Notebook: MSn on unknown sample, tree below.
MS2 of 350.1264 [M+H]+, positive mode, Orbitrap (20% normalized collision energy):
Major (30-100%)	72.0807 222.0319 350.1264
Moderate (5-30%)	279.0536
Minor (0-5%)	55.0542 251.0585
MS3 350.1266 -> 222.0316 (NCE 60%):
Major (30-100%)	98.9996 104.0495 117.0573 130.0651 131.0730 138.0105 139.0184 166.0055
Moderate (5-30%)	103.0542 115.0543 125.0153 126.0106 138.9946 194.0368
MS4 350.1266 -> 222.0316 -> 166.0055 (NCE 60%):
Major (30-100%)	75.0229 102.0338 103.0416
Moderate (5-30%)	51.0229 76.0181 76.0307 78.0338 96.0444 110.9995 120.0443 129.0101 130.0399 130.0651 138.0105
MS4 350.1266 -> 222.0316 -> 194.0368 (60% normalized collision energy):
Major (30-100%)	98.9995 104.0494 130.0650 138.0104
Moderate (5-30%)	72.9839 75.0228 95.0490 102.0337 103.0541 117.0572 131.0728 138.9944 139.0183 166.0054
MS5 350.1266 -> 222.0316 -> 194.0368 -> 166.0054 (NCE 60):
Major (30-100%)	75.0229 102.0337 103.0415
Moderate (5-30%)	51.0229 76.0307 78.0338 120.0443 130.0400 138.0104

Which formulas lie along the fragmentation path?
C17H21ClN3O3+ -(C6H12N2O)-> C11H9ClNO2+ -(C3H4O)-> C8H5ClNO+
C17H21ClN3O3+ -(C6H12N2O)-> C11H9ClNO2+ -(CO)-> C10H9ClNO+ -(C2H4)-> C8H5ClNO+
Question: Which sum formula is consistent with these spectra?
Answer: C17H20ClN3O3
Question: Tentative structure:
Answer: CC1(C)CNC(=O)CN1C(=O)c1cc(N2CCCC2=O)ccc1Cl
Question: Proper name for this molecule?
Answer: 4-[2-chloro-5-(2-oxopyrrolidin-1-yl)benzoyl]-5,5-dimethylpiperazin-2-one
